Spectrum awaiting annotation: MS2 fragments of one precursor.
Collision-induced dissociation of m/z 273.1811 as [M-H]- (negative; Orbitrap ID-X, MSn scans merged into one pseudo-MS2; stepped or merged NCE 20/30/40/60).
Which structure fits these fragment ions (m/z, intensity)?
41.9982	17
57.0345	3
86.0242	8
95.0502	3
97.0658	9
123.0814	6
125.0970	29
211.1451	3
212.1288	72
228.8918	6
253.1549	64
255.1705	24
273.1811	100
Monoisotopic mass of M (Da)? 274.1893
Formula, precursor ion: C13H25N2O4-
What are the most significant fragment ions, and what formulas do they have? 255.1705 C13H23N2O3-, 212.1288 C11H18NO3-, 211.1451 C11H19N2O2-, 125.0970 C8H13O-, 123.0814 C8H11O-, 97.0658 C6H9O-, 86.0242 C3H4NO2-, 41.9982 CNO-
Give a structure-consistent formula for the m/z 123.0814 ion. C8H11O-
Which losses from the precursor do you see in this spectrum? H2O (water) to 255.1705
Any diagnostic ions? 41.9982 = cyanate
Anyone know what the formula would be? C13H26N2O4
Double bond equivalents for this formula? 2
Which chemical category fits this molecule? Amines
Which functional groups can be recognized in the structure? amide, alcohol, long alkyl chain
Output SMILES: C(CCCCCC(=O)NCCO)CC(=O)NCCO
Title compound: Adelmidrol
